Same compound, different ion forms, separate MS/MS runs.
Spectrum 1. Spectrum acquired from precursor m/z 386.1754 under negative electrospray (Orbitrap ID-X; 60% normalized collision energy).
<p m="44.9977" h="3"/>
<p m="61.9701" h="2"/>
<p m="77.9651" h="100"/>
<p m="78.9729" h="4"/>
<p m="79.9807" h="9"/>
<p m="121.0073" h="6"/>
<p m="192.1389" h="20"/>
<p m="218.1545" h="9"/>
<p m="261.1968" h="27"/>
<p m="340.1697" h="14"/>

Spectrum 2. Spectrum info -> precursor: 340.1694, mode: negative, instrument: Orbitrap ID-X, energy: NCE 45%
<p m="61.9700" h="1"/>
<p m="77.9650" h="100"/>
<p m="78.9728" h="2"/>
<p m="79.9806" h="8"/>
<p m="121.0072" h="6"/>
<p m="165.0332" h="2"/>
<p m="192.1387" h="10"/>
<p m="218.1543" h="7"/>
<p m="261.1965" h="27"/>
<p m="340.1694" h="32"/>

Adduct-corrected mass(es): 341.1772 from 386.1754 as [M+HCOO]-, 341.1767 from 340.1694 as [M-H]-.
Identify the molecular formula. C16H27N3O3S. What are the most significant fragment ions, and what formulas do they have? from the [M-H]- precursor, 261.1965 C16H25N2O-, 218.1543 C14H20NO-, 192.1387 C12H18NO-, 79.9806 H2NO2S-, 77.9650 NO2S-. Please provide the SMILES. CC12CC3CC(C1)CC(C(=O)N1CCN(S(N)(=O)=O)CC1)(C3)C2.
